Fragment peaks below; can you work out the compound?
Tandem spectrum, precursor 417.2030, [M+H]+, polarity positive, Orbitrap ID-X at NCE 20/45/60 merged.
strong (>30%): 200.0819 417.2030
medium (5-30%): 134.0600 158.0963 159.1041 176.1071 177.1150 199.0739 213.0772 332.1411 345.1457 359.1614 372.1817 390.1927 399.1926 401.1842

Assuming [M+H]+, subtracting the adduct gives 417.2030 - 1.0073 = 416.1957 Da for the neutral.
Even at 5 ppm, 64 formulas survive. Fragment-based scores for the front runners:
C19H29FN2O7 -0.4 ppm, 69%
C23H24N6O2 -0.8 ppm, 92%
C14H26FN10O2P -1.1 ppm, 92%
C15H26ClFN10O -1.5 ppm, 72%
C18H24F4N6O +2.3 ppm, 67%
Parsimony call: C23H24N6O2 (-0.8 ppm, RDBE 15) beats C14H26FN10O2P, which covers the fragments equally but needs more heteroatom kinds.
Major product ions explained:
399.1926 C23H23N6O+, loss of water (H2O)
390.1927 C22H24N5O2+, loss of hydrogen cyanide (CHN)
359.1614 C20H19N6O+, loss of C3H6O
176.1071 C11H14NO+, loss of C12H11N5O
134.0600 C8H8NO+, loss of C15H17N5O
Confirmed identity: XMD16-5, C23H24N6O2, CN1c2ccccc2C(=O)Nc2cnc(Nc3ccc(N4CCC(O)CC4)cc3)nc21
Which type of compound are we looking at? Piperidines / Phenylpiperidines
